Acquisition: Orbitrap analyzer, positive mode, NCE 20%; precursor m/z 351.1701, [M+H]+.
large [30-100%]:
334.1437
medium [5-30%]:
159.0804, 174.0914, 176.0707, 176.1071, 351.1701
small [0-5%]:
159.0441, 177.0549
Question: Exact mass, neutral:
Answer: 350.1630
Question: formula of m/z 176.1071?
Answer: C11H14NO+
Question: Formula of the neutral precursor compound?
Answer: C21H22N2O3
Question: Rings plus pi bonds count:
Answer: 12
Question: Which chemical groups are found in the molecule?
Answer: amide, phenol, benzene ring
Question: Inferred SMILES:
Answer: NC(=O)c1ccccc1CCC(=O)N1Cc2ccc(O)cc2C2(CC2)C1
